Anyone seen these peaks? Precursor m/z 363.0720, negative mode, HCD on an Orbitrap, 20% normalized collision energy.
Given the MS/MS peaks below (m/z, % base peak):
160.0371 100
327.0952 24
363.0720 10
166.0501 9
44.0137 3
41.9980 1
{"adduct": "[M+Cl]-", "neutral_mass": "328.1035", "formula": "C15H15F3N2O3", "fragments": "327.0952 C15H14F3N2O3-; 166.0501 C8H8NO3-; 160.0371 C7H5F3N-", "groups": "alcohol, urea, benzene ring, furan, trifluoromethyl", "smiles": "O=C(NCCC(O)c1ccco1)Nc1ccc(C(F)(F)F)cc1"}
